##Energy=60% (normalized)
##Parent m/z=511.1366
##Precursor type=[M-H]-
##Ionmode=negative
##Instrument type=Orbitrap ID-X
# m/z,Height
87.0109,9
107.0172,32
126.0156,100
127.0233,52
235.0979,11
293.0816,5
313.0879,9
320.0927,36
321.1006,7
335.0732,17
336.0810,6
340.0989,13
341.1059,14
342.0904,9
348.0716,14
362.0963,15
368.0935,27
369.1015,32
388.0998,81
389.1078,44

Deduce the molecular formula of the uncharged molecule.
C24H22F2N6O3S
Any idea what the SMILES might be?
CCN(C)S(=O)(=O)Nc1ccc(F)c(C(=O)c2c[nH]c3ncc(-c4cnc(C5CC5)nc4)cc23)c1F
